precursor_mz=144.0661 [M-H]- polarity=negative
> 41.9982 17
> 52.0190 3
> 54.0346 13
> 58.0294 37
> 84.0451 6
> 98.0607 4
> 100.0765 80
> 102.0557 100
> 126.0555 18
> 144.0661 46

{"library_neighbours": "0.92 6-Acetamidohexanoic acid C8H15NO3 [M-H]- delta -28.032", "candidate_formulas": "C6H11NO3 (-3.6 ppm)", "formula": "C6H11NO3", "class": "Organic acids and derivatives > Carboxylic acids and derivatives > Amino acids, peptides, and analogues", "np_class": "Fatty acids / Fatty Acids and Conjugates / Unsaturated fatty acids", "groups": "carboxylic acid, amide", "smiles": "CC(=O)NCCCC(=O)O", "name": "4-Acetamidobutyric acid", "main_family": "Hominidae", "instrument": "Orbitrap ID-X, MSn scans merged into one pseudo-MS2", "collision_energy": "stepped or merged NCE 20/30/40/60"}
